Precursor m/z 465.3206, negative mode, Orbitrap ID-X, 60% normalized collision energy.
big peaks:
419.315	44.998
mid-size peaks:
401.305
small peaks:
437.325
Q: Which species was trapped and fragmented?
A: [M+HCOO]-
Q: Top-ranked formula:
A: C26H44O4
Q: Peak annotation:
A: 419.315 C26H43O4-, 401.305 C26H41O3-, 44.998 CHO2-
Q: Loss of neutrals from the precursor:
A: CH2O2 (formic acid from the adduct) to 419.315
Q: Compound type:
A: Bile acids, alcohols and derivatives
Q: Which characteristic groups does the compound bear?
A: carboxylic acid; alcohol; steroid-type tetracycle
Q: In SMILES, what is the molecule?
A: CCC1C(O)C2C3CCC(C(C)CCC(=O)O)C3(C)CCC2C2(C)CCC(O)CC12
Q: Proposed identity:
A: Obeticholic acid
